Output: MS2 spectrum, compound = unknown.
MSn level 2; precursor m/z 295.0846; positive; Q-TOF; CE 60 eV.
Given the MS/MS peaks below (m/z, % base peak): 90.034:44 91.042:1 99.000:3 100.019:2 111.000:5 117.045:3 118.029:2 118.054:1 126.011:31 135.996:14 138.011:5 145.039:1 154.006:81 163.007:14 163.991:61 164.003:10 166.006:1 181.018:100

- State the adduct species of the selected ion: [M+H]+
- Molecular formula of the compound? C14H15ClN2O3
- Can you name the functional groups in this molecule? alcohol, benzene ring, pyrimidine, aryl chloride
- SMILES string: O=c1c2c(Cl)cccc2ncn1CC1(O)CCCOC1
